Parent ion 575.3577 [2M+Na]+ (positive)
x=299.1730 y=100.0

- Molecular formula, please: C16H24N2O2
- Give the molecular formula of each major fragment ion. 299.1730 C16H24N2NaO2+
- Instrument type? Bruker timsTOF Pro 2
- Energy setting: 20 eV
- CCS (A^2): 232.9
